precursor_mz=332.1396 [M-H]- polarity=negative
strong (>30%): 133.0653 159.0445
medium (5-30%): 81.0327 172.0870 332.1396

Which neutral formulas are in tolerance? C15H20ClN7 (0.0 ppm), C11H25ClFN3O5 (+0.6 ppm), C12H20F5N3O2 (-2.1 ppm), C20H19N3O2 (-2.6 ppm); 23 CHNOPSFCl formulas within 5 ppm. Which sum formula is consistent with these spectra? C20H19N3O2. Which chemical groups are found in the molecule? amide; benzene ring; pyrazole. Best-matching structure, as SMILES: c12ccccc1OCCC2C(=O)Nc1cnn(Cc2ccccc2)c1. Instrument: Orbitrap ID-X. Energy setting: NCE 30%.
